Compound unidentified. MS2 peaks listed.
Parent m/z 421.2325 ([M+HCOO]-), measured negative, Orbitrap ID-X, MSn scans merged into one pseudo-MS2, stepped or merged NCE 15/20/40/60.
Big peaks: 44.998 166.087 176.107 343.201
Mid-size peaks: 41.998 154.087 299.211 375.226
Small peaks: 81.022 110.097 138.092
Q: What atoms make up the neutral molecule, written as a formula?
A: C21H32N2O4
Q: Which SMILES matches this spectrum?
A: COC(=O)C(CC(C)C)NC(=O)CCNC(=O)c1ccc(C(C)(C)C)cc1
